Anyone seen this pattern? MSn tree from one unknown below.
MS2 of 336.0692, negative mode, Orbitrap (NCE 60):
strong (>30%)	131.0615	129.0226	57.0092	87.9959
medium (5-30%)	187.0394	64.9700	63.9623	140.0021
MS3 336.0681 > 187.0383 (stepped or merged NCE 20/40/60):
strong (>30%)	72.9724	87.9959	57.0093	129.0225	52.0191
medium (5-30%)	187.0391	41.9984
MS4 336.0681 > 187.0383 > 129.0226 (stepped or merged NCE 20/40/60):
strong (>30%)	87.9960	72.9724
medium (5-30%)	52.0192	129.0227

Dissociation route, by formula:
C14H15ClN5OS- -(C8H7NS)-> C6H8ClN4O- -(CH2N2O)-> C5H6ClN2-
{"adduct": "[M-H]-", "formula": "C14H16ClN5OS", "smiles": "Cc1ccc(NC(=S)NNC(=O)c2c(Cl)c(C)nn2C)cc1"}
